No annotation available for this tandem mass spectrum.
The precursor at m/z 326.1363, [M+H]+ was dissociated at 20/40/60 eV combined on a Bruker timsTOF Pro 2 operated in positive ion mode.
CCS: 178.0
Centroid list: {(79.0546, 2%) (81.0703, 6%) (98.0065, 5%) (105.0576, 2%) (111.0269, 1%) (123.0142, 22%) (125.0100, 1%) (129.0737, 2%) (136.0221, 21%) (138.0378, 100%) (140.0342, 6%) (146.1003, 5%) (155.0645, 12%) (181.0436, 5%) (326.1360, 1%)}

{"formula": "C15H23N3OS2", "groups": "urea; thioether; thiazole", "smiles": "n1ccsc1C(NC(=O)NC1CCCCC1SC)C1CC1", "name": "3-[cyclopropyl(1,3-thiazol-2-yl)methyl]-1-[2-(methylsulfanyl)cyclohexyl]urea"}
